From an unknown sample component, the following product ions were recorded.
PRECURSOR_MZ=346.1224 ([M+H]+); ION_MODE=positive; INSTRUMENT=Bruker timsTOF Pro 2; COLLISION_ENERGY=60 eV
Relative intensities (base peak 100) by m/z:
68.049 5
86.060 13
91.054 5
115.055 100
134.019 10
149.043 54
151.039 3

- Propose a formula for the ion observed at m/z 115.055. C9H7+
- Neutral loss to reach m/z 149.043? C8H11N3O3
- Proposed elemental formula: C17H19N3O3S
- Degrees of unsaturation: 10
- Functional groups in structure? amide; alcohol; thioether; benzene ring; pyrrolidine
- Give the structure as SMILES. Cc1noc(C2CC(O)CN2C(=O)C2SCCc3ccccc32)n1
